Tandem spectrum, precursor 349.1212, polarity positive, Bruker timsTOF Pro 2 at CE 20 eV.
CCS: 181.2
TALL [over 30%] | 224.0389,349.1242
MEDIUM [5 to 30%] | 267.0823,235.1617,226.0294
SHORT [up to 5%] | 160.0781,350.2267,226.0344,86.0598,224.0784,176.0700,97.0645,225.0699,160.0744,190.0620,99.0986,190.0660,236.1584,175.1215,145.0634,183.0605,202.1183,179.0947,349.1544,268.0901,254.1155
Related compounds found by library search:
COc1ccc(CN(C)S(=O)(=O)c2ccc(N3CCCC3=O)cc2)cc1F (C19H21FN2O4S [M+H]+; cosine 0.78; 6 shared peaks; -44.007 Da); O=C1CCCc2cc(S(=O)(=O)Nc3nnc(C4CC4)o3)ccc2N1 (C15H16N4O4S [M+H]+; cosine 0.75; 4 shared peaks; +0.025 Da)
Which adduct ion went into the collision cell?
[M+H]+
Which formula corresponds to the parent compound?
C17H20N2O4S
What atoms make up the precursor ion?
C17H21N2O4S+
For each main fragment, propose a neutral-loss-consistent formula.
224.0389 C10H10NO3S+, 86.0598 C4H8NO+
2D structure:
Cc1occc1CN(C)S(=O)(=O)c1ccc2c(c1)C(C)(C)C(=O)N2
